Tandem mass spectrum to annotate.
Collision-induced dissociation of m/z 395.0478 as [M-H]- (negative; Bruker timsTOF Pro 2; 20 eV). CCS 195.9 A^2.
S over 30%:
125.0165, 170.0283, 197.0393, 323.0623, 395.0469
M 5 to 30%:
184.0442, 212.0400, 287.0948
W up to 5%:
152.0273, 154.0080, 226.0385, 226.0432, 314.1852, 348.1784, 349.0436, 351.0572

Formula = C17H17ClN2O5S
Smiles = CNS(=O)(=O)c1ccc(C(=O)N(CC(=O)O)Cc2ccc(Cl)cc2)cc1
